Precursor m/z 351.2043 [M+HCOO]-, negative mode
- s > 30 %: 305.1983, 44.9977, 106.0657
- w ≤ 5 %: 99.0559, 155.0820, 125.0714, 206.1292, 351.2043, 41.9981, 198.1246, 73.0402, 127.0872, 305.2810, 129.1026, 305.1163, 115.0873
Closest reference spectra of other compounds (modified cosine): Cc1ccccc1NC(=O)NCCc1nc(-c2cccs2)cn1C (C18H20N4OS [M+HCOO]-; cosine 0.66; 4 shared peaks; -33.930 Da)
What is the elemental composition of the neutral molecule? C16H26N4O2
Which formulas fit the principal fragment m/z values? 305.1983 C16H25N4O2-, 106.0657 C7H8N-
Key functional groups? amide; primary amine; aniline nitrogen; benzene ring
Top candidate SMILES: CC(C)C(N)C(=O)NCC(=O)NCCN(C)c1ccccc1
Instrument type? Orbitrap ID-X
CE: NCE 15/20/60 merged
